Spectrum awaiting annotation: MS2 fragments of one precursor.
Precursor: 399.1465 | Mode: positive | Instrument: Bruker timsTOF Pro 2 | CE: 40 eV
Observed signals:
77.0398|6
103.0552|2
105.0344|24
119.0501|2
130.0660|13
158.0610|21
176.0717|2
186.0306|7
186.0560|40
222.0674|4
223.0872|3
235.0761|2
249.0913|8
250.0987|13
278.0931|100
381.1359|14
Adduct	[M+H]+
Formula	C23H18N4O3
Smiles	Cc1ccc(-c2ocnc2C(=O)Nc2ccc(NC(=O)c3ccccc3)nc2)cc1
